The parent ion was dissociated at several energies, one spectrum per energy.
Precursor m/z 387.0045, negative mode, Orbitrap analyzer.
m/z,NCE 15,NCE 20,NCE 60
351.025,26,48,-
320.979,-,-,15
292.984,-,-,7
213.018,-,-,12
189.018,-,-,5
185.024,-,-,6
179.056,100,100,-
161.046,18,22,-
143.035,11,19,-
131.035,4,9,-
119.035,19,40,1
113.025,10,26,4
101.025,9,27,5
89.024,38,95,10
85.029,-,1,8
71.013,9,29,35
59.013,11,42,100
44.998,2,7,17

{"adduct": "[M+Cl]-", "formula": "C16H13ClO7", "class": "Isocoumarins and derivatives", "name": "(1R)-2-chloro-1,7-dihydroxy-3,9-dimethoxy-1-methylbenzo[c]chromene-4,6-dione", "smiles": "COC1=C(Cl)C(C)(O)c2c(oc(=O)c3c(O)cc(OC)cc23)C1=O"}
